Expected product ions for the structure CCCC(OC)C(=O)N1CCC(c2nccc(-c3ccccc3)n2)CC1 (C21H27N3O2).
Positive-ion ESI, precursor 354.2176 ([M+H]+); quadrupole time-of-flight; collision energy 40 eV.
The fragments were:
{223.1235, 100}(C15H15N2+) {240.1496, 41}(C15H18N3+) {294.1970, 40}(C19H24N3+) {209.1077, 19}(C14H13N2+) {238.1339, 19}(C15H16N3+) {87.0804, 17}(C5H11O+) {266.1284, 14}(C16H16N3O+) {208.0996, 8}(C14H12N2+) {195.0920, 7}(C13H11N2+) {197.1074, 7}(C13H13N2+) {251.1540, 5} {194.0840, 5}(C13H10N2+)
